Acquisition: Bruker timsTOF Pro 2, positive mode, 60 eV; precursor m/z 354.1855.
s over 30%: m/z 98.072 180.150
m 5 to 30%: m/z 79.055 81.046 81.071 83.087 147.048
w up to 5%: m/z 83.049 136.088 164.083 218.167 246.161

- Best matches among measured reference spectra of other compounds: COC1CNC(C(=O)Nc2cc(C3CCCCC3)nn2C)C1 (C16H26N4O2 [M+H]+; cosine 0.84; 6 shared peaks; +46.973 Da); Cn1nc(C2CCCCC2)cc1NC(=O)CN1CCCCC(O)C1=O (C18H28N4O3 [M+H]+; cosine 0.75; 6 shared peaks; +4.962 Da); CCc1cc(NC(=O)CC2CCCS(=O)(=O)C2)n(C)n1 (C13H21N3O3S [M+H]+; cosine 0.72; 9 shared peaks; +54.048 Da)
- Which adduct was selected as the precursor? [M+H]+
- Formula: C17H27N3O3S
- Compound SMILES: Cn1nc(C2CCCCC2)cc1NC(=O)CC1CCCS(=O)(=O)C1
